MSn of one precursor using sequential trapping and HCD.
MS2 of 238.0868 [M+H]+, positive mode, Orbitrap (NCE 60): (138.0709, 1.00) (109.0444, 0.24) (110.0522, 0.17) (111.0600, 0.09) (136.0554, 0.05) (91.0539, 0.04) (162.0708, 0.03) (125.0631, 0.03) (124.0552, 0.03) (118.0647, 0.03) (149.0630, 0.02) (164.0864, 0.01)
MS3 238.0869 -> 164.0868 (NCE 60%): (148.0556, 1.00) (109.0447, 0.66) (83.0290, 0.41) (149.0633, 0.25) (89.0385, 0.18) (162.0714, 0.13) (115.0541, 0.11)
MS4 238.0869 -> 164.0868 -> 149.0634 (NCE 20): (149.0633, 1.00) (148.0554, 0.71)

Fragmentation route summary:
C12H13FNO3+ -(C2H2O3)-> C10H11FN+ -(CH3)-> C9H8FN+
- State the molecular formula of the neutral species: C12H12FNO3
- Structure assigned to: 1-(4-fluoro-3-methylphenyl)-5-oxopyrrolidine-3-carboxylic acid
- SMILES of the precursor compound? Cc1cc(N2CC(C(=O)O)CC2=O)ccc1F
